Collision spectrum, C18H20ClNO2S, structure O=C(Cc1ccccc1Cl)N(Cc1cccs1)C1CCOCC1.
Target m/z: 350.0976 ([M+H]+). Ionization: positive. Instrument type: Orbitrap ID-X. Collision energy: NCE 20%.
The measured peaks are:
big peaks (over 30%) | 114.0912, 97.0105
mid-size peaks (5 to 30%) | 184.0524
small peaks (up to 5%) | 350.0973, 266.0942, 230.1176, 83.0490, 46.0651
